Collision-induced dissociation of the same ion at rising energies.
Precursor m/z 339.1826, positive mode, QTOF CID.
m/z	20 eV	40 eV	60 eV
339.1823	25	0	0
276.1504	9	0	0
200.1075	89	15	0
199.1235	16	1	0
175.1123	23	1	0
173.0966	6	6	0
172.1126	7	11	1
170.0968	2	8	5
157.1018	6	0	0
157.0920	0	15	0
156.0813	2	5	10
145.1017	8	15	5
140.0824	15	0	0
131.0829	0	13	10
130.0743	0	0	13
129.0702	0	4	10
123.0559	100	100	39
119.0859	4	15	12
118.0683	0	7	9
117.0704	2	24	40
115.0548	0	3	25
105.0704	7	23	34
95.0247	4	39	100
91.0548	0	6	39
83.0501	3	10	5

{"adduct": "[M+H]+", "fragments": "199.1235 C13H15N2+, 175.1123 C12H15O+, 145.1017 C11H13+, 123.0559 C6H7N2O+, 119.0859 C9H11+, 117.0704 C9H9+, 115.0548 C9H7+, 105.0704 C8H9+", "formula": "C19H22N4O2", "smiles": "CCn1ccc(-c2nc(C3(c4ccc(C)cc4)CCOCC3)no2)n1"}
